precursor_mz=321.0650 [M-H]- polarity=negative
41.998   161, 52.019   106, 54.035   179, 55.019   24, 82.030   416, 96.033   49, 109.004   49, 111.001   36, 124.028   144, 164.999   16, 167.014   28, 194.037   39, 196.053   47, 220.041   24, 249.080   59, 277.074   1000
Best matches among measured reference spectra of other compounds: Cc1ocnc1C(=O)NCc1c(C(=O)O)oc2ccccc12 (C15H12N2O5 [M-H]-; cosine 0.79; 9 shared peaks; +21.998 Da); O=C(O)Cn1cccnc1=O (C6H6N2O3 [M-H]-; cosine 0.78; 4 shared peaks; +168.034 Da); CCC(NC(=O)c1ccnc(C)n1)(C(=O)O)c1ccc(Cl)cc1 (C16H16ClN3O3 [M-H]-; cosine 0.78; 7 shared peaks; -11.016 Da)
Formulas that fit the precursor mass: C15H15ClN2O4 (+0.8 ppm), C8H15ClN8O2S (-1.4 ppm), C11H22ClF2O2PS (-3.7 ppm); 42 CHNOPSFCl formulas within 5 ppm
What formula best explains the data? C15H15ClN2O4
Molecular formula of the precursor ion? C15H14ClN2O4-
What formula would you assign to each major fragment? 277.074 C14H14ClN2O2-, 124.028 C5H4N2O2-, 82.030 C4H4NO-, 54.035 C3H4N-, 41.998 CNO-
Which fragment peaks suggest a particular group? 41.998 = cyanate
Write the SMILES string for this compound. c1cc(Cl)ccc1C(CC)(NC(=O)c1ncoc1C)C(=O)O
Which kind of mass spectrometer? Orbitrap ID-X, MSn scans merged into one pseudo-MS2
Energy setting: merged NCE 15/20/40/60
